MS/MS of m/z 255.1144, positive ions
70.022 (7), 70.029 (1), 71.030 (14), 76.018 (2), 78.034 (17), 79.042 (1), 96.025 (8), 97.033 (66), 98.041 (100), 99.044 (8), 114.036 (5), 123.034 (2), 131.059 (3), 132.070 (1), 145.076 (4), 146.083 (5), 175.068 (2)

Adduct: [M+H]+
Candidate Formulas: C12H15FN2O3 (+1.8 ppm), C9H16F2N2O4 (-2.7 ppm), C7H19ClN6S (-3.6 ppm), C12H18ClF3 (+8.7 ppm), C12H15F5 (-8.9 ppm); 20 CHNOPSFCl formulas within 10 ppm
Formula: C12H15FN2O3
Precursor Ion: C12H16FN2O3+
Fragments: 98.041 C5H5FN+, 97.033 C5H4FN+, 96.025 C5H3FN+, 78.034 C5H4N+
Groups: carboxylic acid; amide; pyridine; aryl fluoride
Smiles: CCC(C)C(NC(=O)c1ccncc1F)C(=O)O
Instrument: Bruker timsTOF Pro 2
Collision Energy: 60 eV
Ccs: 163.2
